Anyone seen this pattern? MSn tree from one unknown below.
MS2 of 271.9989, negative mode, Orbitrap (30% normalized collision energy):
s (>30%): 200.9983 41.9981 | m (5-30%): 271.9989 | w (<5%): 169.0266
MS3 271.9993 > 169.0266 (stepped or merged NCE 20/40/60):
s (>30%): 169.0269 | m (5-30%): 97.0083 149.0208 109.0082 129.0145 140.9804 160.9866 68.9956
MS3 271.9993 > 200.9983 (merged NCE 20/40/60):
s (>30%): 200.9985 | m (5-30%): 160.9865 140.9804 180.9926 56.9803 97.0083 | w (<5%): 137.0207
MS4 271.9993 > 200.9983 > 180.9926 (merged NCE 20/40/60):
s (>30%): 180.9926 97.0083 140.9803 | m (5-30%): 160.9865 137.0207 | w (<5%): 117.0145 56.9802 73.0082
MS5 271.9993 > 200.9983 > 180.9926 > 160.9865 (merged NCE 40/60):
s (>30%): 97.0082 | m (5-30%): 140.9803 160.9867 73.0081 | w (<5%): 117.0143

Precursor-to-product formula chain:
C11H5F3NO2S- -(C2HNO2S)-> C9H4F3-
C11H5F3NO2S- -(C2HNO2)-> C9H4F3S- -(FH)-> C9H3F2S- -(FH)-> C9H2FS-
{"adduct": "[M-H]-", "formula": "C11H6F3NO2S", "smiles": "c1ccc(C=C2SC(=O)NC2=O)cc1C(F)(F)F", "name": "TCS-PIM-1-4a"}
